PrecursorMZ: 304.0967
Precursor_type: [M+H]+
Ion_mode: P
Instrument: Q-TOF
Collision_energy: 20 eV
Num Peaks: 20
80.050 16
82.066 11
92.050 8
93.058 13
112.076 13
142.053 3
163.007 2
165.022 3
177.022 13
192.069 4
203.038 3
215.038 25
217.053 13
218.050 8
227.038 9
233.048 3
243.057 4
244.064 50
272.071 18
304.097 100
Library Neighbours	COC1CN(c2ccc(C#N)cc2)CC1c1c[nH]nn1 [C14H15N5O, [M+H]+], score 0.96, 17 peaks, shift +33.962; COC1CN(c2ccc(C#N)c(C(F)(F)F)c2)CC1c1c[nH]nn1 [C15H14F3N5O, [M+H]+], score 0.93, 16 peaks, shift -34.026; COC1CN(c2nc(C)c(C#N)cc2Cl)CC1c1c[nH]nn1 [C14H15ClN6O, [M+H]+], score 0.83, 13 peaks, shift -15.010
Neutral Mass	303.0887
Formula	C14H14ClN5O
Fragments	272.071 C13H11ClN5+; 218.050 C11H9ClN3+; 217.053 C12H10ClN2+; 215.038 C12H8ClN2+; 177.022 C9H6ClN2+; 82.066 C5H8N+; 80.050 C5H6N+
Smiles	c1(C#N)ccc(N2CC(OC)C(c3c[nH]nn3)C2)cc1Cl
